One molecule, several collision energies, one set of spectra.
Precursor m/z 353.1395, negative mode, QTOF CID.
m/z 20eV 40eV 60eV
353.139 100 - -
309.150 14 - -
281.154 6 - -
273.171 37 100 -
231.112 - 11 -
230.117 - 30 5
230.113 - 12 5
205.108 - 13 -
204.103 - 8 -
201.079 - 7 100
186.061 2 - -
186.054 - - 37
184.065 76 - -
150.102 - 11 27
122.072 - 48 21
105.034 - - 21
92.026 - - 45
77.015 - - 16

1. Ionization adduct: [M-H]-
2. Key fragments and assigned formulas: 309.150 C15H22ClN4O-; 273.171 C15H21N4O-; 205.108 C10H13N4O-; 184.065 C8H11ClN3-; 122.072 C6H8N3-; 105.034 C7H5O-; 77.015 C4HN2-
3. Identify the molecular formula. C16H23ClN4O3
4. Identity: 1-[5-chloro-2-(diethylamino)pyrimidine-4-amido]cyclohexane-1-carboxylic acid
5. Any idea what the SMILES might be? CCN(CC)c1ncc(Cl)c(C(=O)NC2(C(=O)O)CCCCC2)n1
